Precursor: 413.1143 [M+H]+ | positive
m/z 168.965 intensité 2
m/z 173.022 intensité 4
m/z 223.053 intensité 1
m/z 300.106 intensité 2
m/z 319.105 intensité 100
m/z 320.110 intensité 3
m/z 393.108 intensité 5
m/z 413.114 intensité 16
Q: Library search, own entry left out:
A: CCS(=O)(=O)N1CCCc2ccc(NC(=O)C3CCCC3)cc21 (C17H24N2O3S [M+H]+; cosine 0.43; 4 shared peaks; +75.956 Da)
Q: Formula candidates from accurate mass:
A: C19H19F3N2O3S (+0.4 ppm), C18H24ClF3O3S (-4.0 ppm), C14H22F2N4O4S2 (+4.8 ppm); 119 CHNOPSFCl formulas within 5 ppm
Q: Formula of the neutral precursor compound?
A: C19H19F3N2O3S
Q: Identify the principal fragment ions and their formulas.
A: 393.108 C19H19F2N2O3S+; 319.105 C17H14F3N2O+; 173.022 C8H4F3O+
Q: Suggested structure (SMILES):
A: CCS(=O)(=O)N1CCCc2cc(NC(=O)c3ccccc3C(F)(F)F)ccc21
Q: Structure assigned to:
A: N-[1-(ethanesulfonyl)-1,2,3,4-tetrahydroquinolin-6-yl]-2-(trifluoromethyl)benzamide
Q: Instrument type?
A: Orbitrap ID-X
Q: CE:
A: 20% (normalized)
